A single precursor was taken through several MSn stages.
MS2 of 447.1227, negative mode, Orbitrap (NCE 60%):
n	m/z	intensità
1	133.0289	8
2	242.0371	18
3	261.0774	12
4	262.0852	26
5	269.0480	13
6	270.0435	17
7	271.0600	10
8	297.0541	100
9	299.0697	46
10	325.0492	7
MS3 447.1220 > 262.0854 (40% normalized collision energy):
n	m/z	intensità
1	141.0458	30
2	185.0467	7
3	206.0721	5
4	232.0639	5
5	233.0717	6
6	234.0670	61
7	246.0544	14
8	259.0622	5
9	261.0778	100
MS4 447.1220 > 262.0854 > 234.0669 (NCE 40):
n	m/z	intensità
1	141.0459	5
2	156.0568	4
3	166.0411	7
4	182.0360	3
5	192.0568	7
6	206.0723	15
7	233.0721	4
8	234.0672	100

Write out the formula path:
C24H20ClN4O3- -(C9H10ClO2)-> C15H10N4O- -(CH2N)-> C14H8N3O-
Adduct	[M-H]-
Formula	C24H21ClN4O3
Smiles	COc1ccccc1CC(=O)N1CCc2c(nc3cc(-c4ccccc4Cl)[nH]n3c2=O)C1
